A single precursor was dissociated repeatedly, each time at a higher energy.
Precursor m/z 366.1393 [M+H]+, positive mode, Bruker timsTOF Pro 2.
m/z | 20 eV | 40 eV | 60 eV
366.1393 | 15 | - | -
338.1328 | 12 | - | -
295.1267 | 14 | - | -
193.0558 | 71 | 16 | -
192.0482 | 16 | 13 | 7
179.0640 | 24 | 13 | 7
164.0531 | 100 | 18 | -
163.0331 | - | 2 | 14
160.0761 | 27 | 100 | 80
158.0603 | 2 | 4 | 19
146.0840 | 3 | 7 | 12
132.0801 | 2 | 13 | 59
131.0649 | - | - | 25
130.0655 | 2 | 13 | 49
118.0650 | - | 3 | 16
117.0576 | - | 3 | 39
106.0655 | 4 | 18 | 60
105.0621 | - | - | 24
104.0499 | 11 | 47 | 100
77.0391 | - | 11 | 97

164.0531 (C9H10NS+) dominates at low energy and 104.0499 (C7H6N+) at high energy.
1. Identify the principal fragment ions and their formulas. 193.0558 C8H9N4S+, 192.0482 C10H10NOS+, 164.0531 C9H10NS+, 160.0761 C10H10NO+, 158.0603 C10H8NO+, 132.0801 C9H10N+, 130.0655 C9H8N+, 118.0650 C8H8N+
2. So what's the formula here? C19H19N5OS
3. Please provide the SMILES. Cc1cc(C)cc(-n2nnnc2SC2CCN(c3ccccc3)C2=O)c1
